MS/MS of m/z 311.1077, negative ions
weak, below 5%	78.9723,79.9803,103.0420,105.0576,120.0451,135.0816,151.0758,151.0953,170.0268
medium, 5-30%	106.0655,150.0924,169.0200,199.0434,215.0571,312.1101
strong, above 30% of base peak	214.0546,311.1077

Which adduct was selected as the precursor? [M-H]-. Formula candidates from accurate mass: C14H26ClFS2 (+0.4 ppm), C14H20N2O4S (+1.9 ppm), C17H17ClN4 (+2.6 ppm), C15H21FN2S2 (+6.3 ppm); 50 CHNOPSFCl formulas within 10 ppm. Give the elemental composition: C14H20N2O4S. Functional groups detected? lactam, sulfonamide, benzene ring. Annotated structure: c1c(COCC)cccc1S(=O)(=O)NC1CC(=O)N(C)C1. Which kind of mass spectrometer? Bruker timsTOF Pro 2. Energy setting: stepped 20/40/60 eV. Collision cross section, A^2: 187.8.
